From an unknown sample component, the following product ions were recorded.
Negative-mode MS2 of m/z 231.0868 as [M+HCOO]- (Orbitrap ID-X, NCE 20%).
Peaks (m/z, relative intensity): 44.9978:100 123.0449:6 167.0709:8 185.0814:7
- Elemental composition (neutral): C9H14O4
- NP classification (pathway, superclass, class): Polyketides > Linear polyketides > Acetogenins
- Structural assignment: C(C)(O)C1C=C(CC(C)O)C(=O)O1
